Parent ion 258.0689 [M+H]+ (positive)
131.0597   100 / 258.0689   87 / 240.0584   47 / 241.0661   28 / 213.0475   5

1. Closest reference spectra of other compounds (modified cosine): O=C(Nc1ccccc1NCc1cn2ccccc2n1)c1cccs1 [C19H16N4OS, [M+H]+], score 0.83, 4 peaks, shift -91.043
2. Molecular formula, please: C13H11N3OS
3. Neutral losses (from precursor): H2O (water) to 240.0584
4. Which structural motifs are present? benzene ring; thiophene; imidazole
5. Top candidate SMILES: c1ccc(C(Cc2nc3ccccc3[nH]2)=NO)s1
6. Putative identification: (1Z)-2-(1H-benzimidazol-2-yl)-1-thien-2-ylethanone oxime
7. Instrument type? Orbitrap ID-X
8. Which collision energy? 20% (normalized)
